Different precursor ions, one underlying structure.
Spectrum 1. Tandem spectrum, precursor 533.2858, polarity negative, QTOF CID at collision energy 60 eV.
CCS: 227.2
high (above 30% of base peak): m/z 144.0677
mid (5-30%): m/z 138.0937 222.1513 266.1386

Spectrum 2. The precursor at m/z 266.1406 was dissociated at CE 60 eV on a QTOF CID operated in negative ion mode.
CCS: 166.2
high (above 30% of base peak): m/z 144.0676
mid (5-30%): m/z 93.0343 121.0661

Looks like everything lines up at 267.1465 from 533.2858 as [2M-H]-; 267.1479 from 266.1406 as [M-H]- neutral.
formula: C14H21NO4
fragments: from the [M-H]- precursor, 144.0676 C6H10NO3-; 121.0661 C8H9O-; 93.0343 C6H5O-
name: 4-[2-(cyclohex-1-en-1-yl)acetamido]oxane-4-carboxylic acid
smiles: C(C(=O)NC1(C(=O)O)CCOCC1)C1=CCCCC1
